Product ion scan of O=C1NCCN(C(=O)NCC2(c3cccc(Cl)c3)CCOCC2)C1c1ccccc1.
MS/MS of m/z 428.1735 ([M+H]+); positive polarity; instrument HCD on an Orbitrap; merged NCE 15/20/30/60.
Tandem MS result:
177.1024; 100 = C10H13N2O+ | 106.0651; 87 = C7H8N+ | 149.1073; 83 = C9H13N2+ | 157.0761; 50 = C10H9N2+ |
185.0711; 44 = C11H9N2O+ | 428.1742; 29 = C23H27ClN3O3+ | 203.0817; 27 = C11H11N2O2+ | 175.0867; 26 = C10H11N2O+
